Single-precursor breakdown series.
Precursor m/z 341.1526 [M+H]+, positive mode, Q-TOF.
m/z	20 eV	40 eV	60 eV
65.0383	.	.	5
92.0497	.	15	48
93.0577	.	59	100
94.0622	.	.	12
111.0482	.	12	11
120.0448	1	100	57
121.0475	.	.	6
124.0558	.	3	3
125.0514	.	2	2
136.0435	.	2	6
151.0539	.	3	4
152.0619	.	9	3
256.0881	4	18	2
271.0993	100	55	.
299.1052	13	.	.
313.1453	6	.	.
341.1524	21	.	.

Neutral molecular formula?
C17H17FN6O
What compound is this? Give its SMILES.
C(C)(C)n1nnnc1-c1ccc(NC(=O)Cc2cccnc2)cc1F
